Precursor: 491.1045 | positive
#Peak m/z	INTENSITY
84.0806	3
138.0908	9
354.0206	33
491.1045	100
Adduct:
[M+H]+
Formula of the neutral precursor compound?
C23H21Cl2FN4O3
Telltale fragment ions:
84.0806 = tetrahydropyridinium (piperidine type)
Equivalents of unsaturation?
14
Compound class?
Organoheterocyclic compounds > Diazanaphthalenes > Benzodiazines
Functional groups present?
amide; methoxy; aniline nitrogen; benzene ring; piperidine; pyrimidine; aryl fluoride
Putative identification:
Poziotinib
Deduced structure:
C=CC(=O)N1CCC(Oc2cc3c(Nc4ccc(Cl)c(Cl)c4F)ncnc3cc2OC)CC1
MS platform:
Orbitrap ID-X
CE:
20% (normalized)
